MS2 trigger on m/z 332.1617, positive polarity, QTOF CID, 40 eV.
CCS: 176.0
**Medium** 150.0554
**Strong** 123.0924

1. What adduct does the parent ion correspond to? [M+H]+
2. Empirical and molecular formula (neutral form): C17H21N3O4
3. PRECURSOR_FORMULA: C17H22N3O4+
4. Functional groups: carboxylic acid; amide; methoxy; benzene ring; pyrazole
5. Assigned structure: COc1cc(NC(=O)CCc2c(C)nn(C)c2C)ccc1C(=O)O
